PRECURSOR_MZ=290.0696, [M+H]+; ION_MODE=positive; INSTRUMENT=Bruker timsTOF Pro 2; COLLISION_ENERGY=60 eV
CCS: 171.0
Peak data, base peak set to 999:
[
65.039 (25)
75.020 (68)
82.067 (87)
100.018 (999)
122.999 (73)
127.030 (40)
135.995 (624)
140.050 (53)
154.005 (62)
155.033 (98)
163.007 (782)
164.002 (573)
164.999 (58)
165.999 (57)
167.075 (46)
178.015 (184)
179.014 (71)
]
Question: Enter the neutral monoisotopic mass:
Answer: 289.0618
Question: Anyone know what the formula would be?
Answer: C14H12ClN3O2
Question: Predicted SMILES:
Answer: c1(-c2ccc(C#N)c(Cl)c2)nnc(C2CCCOC2)o1
